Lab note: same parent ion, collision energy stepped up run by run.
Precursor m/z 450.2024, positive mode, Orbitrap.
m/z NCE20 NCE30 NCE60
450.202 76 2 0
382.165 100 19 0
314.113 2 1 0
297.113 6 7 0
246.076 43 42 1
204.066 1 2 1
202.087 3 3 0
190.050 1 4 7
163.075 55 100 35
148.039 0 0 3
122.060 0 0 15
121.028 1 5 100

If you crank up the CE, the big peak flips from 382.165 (C22H24NO5+) to 121.028 (C7H5O2+).
1. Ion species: [M+H]+
2. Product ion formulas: 382.165 C22H24NO5+; 246.076 C13H12NO4+; 163.075 C10H11O2+; 122.060 C7H8NO+; 121.028 C7H5O2+
3. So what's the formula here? C25H27N3O5
4. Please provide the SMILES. CCCOc1ccc(C(O)=C2C(=O)C(=O)N(CCCn3ccnc3)C2c2ccc(C)o2)cc1
